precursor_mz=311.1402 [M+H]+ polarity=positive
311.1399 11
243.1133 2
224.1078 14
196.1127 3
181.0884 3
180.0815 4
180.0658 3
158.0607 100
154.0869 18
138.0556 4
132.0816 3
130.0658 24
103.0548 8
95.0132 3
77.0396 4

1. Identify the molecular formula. C18H18N2O3
2. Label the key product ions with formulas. 158.0607 C10H8NO+; 154.0869 C8H12NO2+; 138.0556 C7H8NO2+; 130.0658 C9H8N+; 77.0396 C6H5+
3. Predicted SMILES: Cc1[nH]c2ccccc2c1C(=O)N1CCOC(c2ccco2)C1
4. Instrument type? Bruker timsTOF Pro 2
5. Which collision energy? 20/40/60 eV combined
6. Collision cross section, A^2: 169.7
